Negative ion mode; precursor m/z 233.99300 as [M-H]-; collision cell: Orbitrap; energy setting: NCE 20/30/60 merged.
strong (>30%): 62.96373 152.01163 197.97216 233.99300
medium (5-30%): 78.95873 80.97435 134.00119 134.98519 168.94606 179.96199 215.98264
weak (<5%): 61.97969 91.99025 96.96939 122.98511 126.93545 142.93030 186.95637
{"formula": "C3H11NO7P2", "precursor_ion": "C3H10NO7P2-", "fragments": "197.97216 C3H6NO5P2-, 152.01163 C3H7NO4P-, 62.96373 O2P-", "smiles": "NCCC(O)(P(=O)(O)O)P(=O)(O)O", "name": "Pamidronic acid"}
